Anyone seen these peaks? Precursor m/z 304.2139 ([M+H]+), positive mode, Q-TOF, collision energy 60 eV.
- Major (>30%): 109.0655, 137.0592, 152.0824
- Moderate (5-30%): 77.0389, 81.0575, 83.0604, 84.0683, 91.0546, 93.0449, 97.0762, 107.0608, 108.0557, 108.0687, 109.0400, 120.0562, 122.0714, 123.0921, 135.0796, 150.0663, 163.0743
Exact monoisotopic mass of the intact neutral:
303.2059
Which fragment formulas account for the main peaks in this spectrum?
152.0824 C7H10N3O+, 137.0592 C6H7N3O+, 109.0400 C5H5N2O+, 108.0687 C6H8N2+, 93.0449 C5H5N2+
What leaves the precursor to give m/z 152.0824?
C9H16N2
Provide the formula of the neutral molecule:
C16H25N5O
Substructures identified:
methoxy, tertiary amine, aniline nitrogen, nitrile, piperazine
Write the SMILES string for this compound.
COc1cncc(N2CCN(CC(C)(C)CCC#N)CC2)n1
